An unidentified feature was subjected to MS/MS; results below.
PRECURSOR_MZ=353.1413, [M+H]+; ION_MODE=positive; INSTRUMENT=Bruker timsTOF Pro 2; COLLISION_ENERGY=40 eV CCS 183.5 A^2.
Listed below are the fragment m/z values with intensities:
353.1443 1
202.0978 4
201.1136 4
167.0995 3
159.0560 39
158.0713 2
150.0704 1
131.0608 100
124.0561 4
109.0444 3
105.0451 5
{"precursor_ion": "C19H18FN4O2+", "fragments": "202.0978 C11H12N3O+; 201.1136 C11H13N4+; 131.0608 C8H7N2+; 124.0561 C7H7FN+; 105.0451 C6H5N2+", "formula": "C19H17FN4O2", "rdbe": "13", "smiles": "O=C1NCCN(C(=O)Cc2cn3ccccc3n2)C1c1ccccc1F"}
